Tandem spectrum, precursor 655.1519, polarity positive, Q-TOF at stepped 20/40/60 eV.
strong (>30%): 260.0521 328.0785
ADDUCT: [2M+H]+
NEUTRAL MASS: 327.0711
FORMULA: C13H17N3O3S2
FRAGMENTS: 328.0785 C13H18N3O3S2+; 260.0521 C9H14N3O2S2+
SMILES: O=C(Nc1nc2c(s1)CN(S(=O)(=O)C1CC1)CC2)C1CC1
